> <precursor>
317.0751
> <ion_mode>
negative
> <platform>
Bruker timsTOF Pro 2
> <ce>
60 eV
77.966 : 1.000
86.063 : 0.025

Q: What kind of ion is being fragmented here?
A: [M-H]-
Q: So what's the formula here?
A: C11H18N4O3S2
Q: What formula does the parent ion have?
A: C11H17N4O3S2-
Q: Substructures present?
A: amide, sulfonamide, piperazine, thiazole
Q: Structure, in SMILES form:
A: CC(C)C(=O)N1CCN(c2ncc(S(N)(=O)=O)s2)CC1
